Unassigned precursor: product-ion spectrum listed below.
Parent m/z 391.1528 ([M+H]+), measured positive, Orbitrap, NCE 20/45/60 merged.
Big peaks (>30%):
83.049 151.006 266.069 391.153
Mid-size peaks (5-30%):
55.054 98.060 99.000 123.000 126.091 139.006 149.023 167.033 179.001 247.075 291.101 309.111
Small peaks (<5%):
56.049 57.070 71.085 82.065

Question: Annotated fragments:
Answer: 247.075 C12H12ClN4+; 83.049 C5H7O+; 55.054 C4H7+
Question: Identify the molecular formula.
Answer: C19H23ClN4O3
Question: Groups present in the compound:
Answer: amide, benzene ring, morpholine, aryl chloride
Question: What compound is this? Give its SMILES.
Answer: CCCc1nc(C(=O)N2CCOCC23CCOC3)nn1-c1ccccc1Cl
